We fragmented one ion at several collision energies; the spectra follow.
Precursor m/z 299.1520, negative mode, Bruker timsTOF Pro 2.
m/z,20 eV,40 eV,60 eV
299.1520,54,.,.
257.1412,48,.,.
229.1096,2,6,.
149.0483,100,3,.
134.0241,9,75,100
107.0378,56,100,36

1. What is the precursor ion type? [M-H]-
2. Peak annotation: 257.1412 C14H17N4O-, 134.0241 C7H4NO2-
3. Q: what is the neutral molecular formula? C16H20N4O2
4. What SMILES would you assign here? C(Oc1ccccc1NC(C)=O)c1nnc(C2CCC2)n1C
